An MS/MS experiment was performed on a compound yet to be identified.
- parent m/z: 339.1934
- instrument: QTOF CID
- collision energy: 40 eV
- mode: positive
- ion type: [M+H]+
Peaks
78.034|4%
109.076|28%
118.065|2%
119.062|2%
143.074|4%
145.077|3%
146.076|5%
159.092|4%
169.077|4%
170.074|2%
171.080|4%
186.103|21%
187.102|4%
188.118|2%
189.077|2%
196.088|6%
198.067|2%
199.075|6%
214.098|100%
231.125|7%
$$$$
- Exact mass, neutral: 338.1855
- Formula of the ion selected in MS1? C18H23N6O+
- Main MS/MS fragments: 231.125 C12H15N4O+; 214.098 C12H12N3O+; 196.088 C12H10N3+; 186.103 C11H12N3+; 109.076 C6H9N2+
- Which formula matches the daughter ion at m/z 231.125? C12H15N4O+
- Product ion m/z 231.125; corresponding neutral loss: C6H8N2
- MolecularFormula: C18H22N6O
- Unsaturation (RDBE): 11
- Propose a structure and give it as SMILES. Cc1nc(CNC(=O)c2cnn(-c3ccccn3)c2C(C)C)[nH]c1C
- Substance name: N-[(4,5-dimethyl-1H-imidazol-2-yl)methyl]-5-(propan-2-yl)-1-(pyridin-2-yl)-1H-pyrazole-4-carboxamide
